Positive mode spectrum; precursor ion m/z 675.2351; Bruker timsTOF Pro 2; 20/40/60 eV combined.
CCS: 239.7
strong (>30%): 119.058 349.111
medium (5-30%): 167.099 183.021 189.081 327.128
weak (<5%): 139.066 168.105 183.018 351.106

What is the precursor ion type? [2M+Na]+. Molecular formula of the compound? C14H19FN4O2S. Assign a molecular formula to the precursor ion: C28H38F2N8NaO4S2+. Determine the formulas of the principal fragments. 119.058 C5H8N2Na+. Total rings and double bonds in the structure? 7. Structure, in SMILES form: CCCNc1cccc(F)c1NS(=O)(=O)c1cn(C)c(C)n1.
